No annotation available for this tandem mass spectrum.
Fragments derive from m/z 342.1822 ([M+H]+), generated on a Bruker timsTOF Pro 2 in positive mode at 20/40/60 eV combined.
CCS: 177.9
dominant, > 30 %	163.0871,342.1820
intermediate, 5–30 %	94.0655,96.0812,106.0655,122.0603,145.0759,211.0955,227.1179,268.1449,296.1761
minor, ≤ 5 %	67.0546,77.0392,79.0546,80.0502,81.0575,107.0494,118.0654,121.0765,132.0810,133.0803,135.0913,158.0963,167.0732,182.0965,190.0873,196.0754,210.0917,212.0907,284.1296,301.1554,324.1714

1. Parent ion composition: C19H24N3O3+
2. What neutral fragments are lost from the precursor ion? C3H6O2 (C3H6O2 (methyl acetate or propionic acid)) to 268.1449
3. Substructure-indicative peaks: 77.0392 = phenyl
4. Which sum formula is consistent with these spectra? C19H23N3O3
5. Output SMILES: Cc1ncc(C(=O)Nc2ccc(CC(C)C(=O)O)cc2)c(C(C)C)n1
